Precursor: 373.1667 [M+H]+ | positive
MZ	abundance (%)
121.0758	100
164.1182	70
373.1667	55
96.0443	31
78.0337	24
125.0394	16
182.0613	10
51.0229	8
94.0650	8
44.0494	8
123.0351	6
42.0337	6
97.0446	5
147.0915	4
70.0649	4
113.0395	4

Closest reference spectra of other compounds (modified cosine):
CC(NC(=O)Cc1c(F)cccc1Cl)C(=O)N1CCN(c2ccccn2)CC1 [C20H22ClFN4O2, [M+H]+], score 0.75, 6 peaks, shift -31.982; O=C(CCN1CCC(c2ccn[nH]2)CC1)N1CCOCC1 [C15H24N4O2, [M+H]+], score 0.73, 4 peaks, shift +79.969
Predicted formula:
C19H21FN4O3
Which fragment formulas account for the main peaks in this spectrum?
164.1182 C9H14N3+; 125.0394 C7H6FO+; 121.0758 C7H9N2+; 96.0443 C5H6NO+; 78.0337 C5H4N+
Which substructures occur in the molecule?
amide, benzene ring, pyridine, piperazine, aryl fluoride
Name:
2-(4-FLUOROPHENOXY)-N-{2-OXO-2-[4-(PYRIDIN-2-YL)PIPERAZIN-1-YL]ETHYL}ACETAMIDE
SMILES:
O=C(COc1ccc(F)cc1)NCC(=O)N1CCN(c2ccccn2)CC1
Which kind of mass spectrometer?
Orbitrap ID-X, MSn scans merged into one pseudo-MS2
CE:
merged NCE 20/30/40/60
